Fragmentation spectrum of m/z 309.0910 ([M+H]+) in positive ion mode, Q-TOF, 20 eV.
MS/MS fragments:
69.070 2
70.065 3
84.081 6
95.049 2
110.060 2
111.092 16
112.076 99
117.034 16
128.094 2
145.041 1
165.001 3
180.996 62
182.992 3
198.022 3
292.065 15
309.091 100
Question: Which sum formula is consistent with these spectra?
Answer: C14H16N2O4S
Question: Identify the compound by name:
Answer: N-(2-methyl-6-oxopiperidin-3-yl)-1-benzofuran-7-sulfonamide
Question: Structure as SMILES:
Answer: CC1NC(=O)CCC1NS(=O)(=O)c1cccc2ccoc12
